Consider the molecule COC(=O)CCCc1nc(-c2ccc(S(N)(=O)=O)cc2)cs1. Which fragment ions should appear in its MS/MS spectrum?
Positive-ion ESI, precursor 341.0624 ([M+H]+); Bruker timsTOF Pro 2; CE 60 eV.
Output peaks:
201.0612 = 1.000
134.0190 = 0.747
200.0534 = 0.600
212.9918 = 0.271
175.0454 = 0.208
173.0300 = 0.170
174.0373 = 0.148
133.0115 = 0.131
187.0451 = 0.121
254.0178 = 0.093
281.0424 = 0.075
150.0142 = 0.064
